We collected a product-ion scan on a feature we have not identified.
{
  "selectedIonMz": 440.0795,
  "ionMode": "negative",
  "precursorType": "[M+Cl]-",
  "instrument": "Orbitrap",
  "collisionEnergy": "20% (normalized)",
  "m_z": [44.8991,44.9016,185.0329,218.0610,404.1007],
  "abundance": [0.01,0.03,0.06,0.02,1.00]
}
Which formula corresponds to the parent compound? C20H15F4N3O2
SMILES: CC(O)(Cn1ccc2cc(F)ccc21)C(=O)Nc1ccc(C#N)c(C(F)(F)F)c1
Any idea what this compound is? (R)-UT-155
